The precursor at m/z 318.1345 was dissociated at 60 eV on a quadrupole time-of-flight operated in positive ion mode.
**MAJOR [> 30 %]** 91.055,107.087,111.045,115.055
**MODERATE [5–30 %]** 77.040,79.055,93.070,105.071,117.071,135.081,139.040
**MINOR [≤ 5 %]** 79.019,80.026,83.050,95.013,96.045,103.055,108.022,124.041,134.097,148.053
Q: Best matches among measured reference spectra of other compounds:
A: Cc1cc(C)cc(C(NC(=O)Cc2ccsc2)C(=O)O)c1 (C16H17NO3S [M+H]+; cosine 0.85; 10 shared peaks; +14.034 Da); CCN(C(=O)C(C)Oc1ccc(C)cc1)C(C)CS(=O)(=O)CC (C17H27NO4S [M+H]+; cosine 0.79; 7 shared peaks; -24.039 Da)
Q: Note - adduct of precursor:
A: [M+H]+
Q: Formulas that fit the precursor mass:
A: C18H23NS2 (+0.1 ppm), C13H15F4N5 (+2.7 ppm), C17H19NO5 (+2.8 ppm); 40 CHNOPSFCl formulas within 10 ppm
Q: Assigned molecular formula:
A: C17H19NO5
Q: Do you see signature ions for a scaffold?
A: 91.055 = benzyl/tropylium; 77.040 = phenyl
Q: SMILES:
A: COCc1ccc(C(=O)NC(C(=O)O)c2cccc(C)c2C)o1
